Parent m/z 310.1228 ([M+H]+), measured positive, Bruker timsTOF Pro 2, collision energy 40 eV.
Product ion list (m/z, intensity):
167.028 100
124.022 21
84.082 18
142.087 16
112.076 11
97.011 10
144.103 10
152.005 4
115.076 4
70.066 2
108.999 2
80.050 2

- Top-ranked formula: C14H19N3O3S
- Proposed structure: N1(C(=O)Nc2ccc(SC)cn2)CCCC(C(=O)OC)C1
